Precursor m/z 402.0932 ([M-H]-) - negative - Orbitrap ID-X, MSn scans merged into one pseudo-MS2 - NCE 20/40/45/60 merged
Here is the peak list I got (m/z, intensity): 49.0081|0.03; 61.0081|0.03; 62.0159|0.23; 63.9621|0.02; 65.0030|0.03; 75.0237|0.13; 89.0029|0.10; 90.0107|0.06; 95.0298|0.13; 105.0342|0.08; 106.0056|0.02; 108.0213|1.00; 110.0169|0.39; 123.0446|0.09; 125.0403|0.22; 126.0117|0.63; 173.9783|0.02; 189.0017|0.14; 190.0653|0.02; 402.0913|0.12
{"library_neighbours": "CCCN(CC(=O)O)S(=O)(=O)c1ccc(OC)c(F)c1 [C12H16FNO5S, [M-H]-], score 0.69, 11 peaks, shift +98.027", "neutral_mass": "403.1002", "formula": "C19H18FN3O4S", "fragments": "125.0403 C7H6FO-; 95.0298 C6H4F-; 75.0237 C6H3-", "smiles": "COc1ccc(-c2ccc(C)c(NS(=O)(=O)c3ccc(OC)c(F)c3)c2)nn1"}
